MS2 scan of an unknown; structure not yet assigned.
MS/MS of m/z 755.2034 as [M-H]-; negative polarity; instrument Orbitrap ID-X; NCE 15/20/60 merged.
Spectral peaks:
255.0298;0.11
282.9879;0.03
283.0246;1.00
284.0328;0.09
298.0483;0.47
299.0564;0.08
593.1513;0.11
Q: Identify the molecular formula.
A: C33H40O20
Q: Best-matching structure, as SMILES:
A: COc1cc(O)c2c(=O)c(OC3OC(CO)C(O)C(O)C3OC3OCC(O)(CO)C3O)c(-c3ccc(OC4OC(CO)C(O)C(O)C4O)cc3)oc2c1
Q: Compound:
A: Complanatoside b
Q: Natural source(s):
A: Astragalus complanatus
